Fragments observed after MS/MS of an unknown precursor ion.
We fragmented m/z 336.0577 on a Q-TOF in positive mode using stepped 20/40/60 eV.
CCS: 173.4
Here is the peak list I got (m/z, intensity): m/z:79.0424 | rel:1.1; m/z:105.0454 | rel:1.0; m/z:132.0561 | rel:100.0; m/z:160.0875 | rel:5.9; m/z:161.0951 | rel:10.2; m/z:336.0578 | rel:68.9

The [M+H]+ assignment implies a neutral mass of 336.0577 - 1.0073 = 335.0504 Da.
Formula: C15H14ClN3O2S, +2.7 ppm, RDBE 10 (one of 97 candidates at 10 ppm).
Going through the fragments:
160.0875 C9H10N3+, loss of C6H5ClO2S
132.0561 C7H6N3+, loss of C8H9ClO2S
The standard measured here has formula C15H14ClN3O2S and structure O=S(=O)(c1ccc(Cl)cc1)N1c2ccncc2N2CCC1C2.
